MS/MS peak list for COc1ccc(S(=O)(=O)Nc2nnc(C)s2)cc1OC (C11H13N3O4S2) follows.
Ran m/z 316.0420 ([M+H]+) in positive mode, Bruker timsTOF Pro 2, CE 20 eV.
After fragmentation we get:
strong (>30%): 137.0602 [C8H9O2+] 201.0222 [C8H9O4S+] 316.0430 [C11H14N3O4S2+]
medium (5-30%): 153.0552 177.9746 [C3H4N3O2S2+] 203.0181
Ion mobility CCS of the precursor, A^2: 170.1
